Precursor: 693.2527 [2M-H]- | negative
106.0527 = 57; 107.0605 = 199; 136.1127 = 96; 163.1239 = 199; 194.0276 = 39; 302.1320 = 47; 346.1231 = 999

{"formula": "C17H21N3O3S", "precursor_ion": "C34H41N6O6S2-", "fragments": "346.1231 C17H20N3O3S-, 163.1239 C10H15N2-, 107.0605 C6H7N2-", "smiles": "c1sccc1CN1C(=O)CC(C(=O)O)C1c1cnn(C(C)(C)C)c1", "instrument": "Bruker timsTOF Pro 2", "collision_energy": "60 eV", "ccs": "263.7"}
